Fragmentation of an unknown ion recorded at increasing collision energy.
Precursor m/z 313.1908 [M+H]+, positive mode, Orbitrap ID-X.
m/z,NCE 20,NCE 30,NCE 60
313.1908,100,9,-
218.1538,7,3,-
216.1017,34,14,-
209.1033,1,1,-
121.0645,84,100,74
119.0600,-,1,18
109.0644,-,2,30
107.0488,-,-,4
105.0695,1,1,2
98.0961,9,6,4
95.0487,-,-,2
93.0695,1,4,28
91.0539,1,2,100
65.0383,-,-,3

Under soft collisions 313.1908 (C19H25N2O2+) leads; under hard collisions 91.0539 (C7H7+) leads.
1. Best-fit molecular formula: C19H24N2O2
2. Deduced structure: COc1ccccc1CN1CCCC(COc2ccncc2)C1
